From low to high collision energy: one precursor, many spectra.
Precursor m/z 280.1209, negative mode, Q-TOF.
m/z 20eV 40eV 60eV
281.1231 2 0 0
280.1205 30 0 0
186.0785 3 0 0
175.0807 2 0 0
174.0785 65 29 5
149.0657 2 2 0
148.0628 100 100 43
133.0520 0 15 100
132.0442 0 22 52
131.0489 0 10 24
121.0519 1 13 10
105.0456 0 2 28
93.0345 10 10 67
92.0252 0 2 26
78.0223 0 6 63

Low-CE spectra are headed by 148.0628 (C6H6N5-); high-CE spectra are headed by 133.0520 (C6H5N4-).
Question: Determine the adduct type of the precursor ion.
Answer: [M-H]-
Question: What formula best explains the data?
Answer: C15H15N5O
Question: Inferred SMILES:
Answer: Cc1nnc2ccc(NCC3Cc4ccccc4O3)nn12
